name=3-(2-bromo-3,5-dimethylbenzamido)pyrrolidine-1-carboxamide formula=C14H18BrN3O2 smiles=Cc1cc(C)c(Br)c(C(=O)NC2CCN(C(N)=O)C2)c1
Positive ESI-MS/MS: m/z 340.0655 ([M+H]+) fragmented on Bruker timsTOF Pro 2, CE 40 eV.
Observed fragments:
{"MZ": [104.0620, 182.9811, 209.9915, 210.9756, 323.0392],
 "intensity": [65, 202, 96, 1000, 71]}
